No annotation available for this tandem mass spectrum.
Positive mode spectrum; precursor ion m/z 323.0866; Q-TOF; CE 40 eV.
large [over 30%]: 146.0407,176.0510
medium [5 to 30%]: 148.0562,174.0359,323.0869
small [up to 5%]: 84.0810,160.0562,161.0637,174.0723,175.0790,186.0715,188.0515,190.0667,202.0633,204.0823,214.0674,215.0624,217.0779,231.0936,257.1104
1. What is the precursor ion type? [M+H]+
2. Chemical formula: C15H15FN2O3S
3. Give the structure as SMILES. CC1CN(C(=O)c2cnc3ccc(F)cc3c2)CCS1(=O)=O
